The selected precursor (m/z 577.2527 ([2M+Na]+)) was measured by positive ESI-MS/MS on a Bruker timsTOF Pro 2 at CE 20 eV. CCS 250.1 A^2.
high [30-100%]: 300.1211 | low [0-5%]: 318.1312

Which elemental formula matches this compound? C15H19NO4
